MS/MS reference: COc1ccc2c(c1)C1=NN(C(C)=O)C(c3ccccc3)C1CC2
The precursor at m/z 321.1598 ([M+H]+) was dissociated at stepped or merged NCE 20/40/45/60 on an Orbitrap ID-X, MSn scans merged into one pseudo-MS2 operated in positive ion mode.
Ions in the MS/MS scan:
    65.0385/7 = C5H5+
    90.0463/5 = C7H6+
    91.0541/17 = C7H7+
    117.0572/15 = C8H7N+
    130.0650/8 = C9H8N+
    145.0521/8 = C9H7NO+
    146.0599/31 = C9H8NO+
    157.0759/8 = C10H9N2+
    158.0837/6 = C10H10N2+
    159.0677/7 = C10H9NO+
    160.0755/27 = C10H10NO+
    174.0913/21 = C11H12NO+
    186.0788/11 = C11H10N2O+
    201.1021/84 = C12H13N2O+
    202.0776/12
    321.1596/100 = C20H21N2O2+
